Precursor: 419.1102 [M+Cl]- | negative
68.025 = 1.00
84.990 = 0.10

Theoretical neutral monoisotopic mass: 384.1409. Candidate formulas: C17H19F3N4O3 (-0.3 ppm), C20H18F2N4O2 (+2.6 ppm), C17H22ClF5N2 (+4.2 ppm), C14H28N2O6S2 (+5.0 ppm); 64 CHNOPSFCl formulas within 5 ppm. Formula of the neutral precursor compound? C17H19F3N4O3. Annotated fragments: 84.990 CF3O-; 68.025 C2H2N3-. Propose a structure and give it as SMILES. c1ccc(OC(F)(F)F)cc1C1(NC(=O)CCn2ccnn2)CCOCC1. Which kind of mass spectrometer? Orbitrap ID-X. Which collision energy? 60% (normalized).
